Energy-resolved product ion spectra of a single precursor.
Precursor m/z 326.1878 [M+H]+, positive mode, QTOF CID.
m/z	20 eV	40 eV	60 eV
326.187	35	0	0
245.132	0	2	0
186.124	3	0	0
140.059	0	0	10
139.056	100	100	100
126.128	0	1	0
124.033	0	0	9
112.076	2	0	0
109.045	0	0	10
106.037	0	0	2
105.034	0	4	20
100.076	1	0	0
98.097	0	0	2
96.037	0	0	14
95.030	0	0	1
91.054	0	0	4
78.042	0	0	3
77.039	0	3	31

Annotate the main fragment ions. 139.056 C8H8FO+; 109.045 C7H6F+; 96.037 C6H5F+; 77.039 C6H5+
What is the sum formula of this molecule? C16H24FN3O3
Structure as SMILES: COc1ccc(CN(CC(N)=O)CC2CN(C)CCO2)cc1F
